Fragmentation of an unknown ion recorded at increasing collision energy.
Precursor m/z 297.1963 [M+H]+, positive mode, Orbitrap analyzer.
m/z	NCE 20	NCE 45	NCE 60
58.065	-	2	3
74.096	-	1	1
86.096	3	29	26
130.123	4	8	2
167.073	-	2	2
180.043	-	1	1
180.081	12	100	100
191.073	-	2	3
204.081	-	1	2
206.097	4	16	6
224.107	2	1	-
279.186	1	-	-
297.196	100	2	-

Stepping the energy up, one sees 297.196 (C19H25N2O+) lose its lead to 180.081 (C13H10N+).
formula: C19H24N2O
smiles: C(C(O)CN(CC)CC)n1c2ccccc2c2ccccc21
